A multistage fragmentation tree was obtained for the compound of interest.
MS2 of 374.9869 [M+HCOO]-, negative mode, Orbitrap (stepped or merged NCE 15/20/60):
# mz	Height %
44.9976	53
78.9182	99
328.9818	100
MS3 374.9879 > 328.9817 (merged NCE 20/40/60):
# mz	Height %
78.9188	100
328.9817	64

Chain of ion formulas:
C17H12BrO5- -(CH2O2)-> C16H10BrO3-
1. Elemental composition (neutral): C16H11BrO3
2. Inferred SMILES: Cc1oc2ccc(O)cc2c1C(=O)c1ccc(Br)cc1
